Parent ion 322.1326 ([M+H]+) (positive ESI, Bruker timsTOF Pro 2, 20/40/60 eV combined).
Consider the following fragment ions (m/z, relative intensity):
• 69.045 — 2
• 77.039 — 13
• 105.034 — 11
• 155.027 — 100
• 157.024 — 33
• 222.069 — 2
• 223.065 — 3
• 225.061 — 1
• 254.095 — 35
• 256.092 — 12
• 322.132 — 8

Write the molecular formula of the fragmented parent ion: C16H21ClN3O2+
m/z 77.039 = C6H5+
Write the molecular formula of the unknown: C16H20ClN3O2
Annotation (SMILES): c1(OC)ccc(CN2CC(OC)CC2c2ncc[nH]2)cc1Cl
